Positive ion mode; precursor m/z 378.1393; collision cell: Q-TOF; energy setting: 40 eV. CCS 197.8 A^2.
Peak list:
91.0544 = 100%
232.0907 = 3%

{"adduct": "[M+H]+", "formula": "C20H19N5OS", "fragments": "91.0544 C7H7+", "smiles": "c1c(C#N)cccc1NC(=O)C(C)Sc1nnc(C)n1Cc1ccccc1"}
